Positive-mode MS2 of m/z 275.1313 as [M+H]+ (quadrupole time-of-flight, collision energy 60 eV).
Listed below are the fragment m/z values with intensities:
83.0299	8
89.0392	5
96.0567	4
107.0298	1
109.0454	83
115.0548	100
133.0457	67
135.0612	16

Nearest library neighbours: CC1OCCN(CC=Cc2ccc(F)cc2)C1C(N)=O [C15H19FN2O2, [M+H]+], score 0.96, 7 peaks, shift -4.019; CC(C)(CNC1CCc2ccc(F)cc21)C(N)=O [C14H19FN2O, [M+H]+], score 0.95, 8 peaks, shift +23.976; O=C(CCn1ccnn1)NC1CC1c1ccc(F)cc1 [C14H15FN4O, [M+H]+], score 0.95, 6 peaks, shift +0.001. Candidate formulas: C6H17ClF2N8 (+2.7 ppm), C14H15FN4O (+3.8 ppm), C9H21F2N2O3P (-6.4 ppm), C11H19FN4OS (-8.5 ppm); 20 CHNOPSFCl formulas within 10 ppm. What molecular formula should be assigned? C14H15FN4O. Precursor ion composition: C14H16FN4O+. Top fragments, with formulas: 133.0457 C9H6F+; 115.0548 C9H7+; 109.0454 C7H6F+. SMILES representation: CC(NC(=O)C1(c2ccccc2F)CC1)c1nc[nH]n1.
